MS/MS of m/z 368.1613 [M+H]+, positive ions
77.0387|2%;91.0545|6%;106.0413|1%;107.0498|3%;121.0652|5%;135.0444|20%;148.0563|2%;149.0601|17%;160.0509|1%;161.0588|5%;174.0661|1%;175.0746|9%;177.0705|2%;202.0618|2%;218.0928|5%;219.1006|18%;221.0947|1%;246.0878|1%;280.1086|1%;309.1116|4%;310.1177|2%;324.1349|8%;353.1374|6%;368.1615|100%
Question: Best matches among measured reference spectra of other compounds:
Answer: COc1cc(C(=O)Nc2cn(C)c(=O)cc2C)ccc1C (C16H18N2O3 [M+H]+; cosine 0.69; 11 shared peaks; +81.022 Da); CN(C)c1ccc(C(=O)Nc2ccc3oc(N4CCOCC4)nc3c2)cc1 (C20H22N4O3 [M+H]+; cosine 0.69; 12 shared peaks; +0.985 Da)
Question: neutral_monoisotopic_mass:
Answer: 367.1532
Question: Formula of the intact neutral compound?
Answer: C20H21N3O4
Question: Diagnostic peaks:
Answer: 135.0444 = methylenedioxybenzyl or methoxybenzoyl, 77.0387 = phenyl
Question: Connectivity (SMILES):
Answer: c12ccc(NC(=O)c3ccc(C)c(OC)c3)cc1nc(N1CCOCC1)o2
Question: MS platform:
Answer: Bruker timsTOF Pro 2
Question: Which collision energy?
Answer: 20/40/60 eV combined
Question: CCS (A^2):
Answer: 201.1
